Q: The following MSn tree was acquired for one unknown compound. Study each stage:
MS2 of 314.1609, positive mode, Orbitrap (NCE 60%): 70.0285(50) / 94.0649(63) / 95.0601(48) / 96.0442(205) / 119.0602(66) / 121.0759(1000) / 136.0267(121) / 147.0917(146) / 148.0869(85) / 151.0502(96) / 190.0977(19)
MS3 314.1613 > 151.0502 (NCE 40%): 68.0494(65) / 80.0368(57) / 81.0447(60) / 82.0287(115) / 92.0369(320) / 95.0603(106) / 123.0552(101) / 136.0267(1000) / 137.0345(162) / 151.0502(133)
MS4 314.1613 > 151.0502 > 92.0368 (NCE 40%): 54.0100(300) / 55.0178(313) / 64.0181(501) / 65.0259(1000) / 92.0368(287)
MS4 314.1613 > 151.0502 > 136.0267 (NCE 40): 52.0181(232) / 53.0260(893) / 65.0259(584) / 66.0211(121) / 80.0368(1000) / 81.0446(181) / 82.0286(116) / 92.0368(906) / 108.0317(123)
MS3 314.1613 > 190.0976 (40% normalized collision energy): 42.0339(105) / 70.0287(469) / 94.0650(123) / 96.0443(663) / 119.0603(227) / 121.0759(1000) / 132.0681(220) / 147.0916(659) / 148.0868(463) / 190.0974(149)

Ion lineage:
C16H20N5O2+ -(C9H13N3)-> C7H7N2O2+ -(C2H3O2)-> C5H4N2+
C16H20N5O2+ -(C9H13N3)-> C7H7N2O2+ -(CH3)-> C6H4N2O2+
C16H20N5O2+ -(C6H8N2O)-> C10H12N3O+
Q: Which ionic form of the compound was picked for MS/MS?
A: [M+H]+
Q: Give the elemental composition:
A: C16H19N5O2
Q: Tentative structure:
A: COc1ncccc1NC(=O)N1CCN(c2ccccn2)CC1
